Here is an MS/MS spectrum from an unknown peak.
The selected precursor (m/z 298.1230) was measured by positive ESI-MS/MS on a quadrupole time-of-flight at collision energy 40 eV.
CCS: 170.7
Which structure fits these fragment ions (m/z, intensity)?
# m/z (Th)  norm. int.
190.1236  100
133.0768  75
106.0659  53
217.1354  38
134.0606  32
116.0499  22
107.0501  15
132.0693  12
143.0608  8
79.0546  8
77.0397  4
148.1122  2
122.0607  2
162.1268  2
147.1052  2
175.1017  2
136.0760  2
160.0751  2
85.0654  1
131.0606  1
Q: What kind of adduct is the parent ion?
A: [M+H]+
Q: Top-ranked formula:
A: C13H19N3O3S
Q: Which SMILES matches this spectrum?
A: CC(C)(C)C(=O)Nc1ccc2c(c1)N(S(N)(=O)=O)CC2
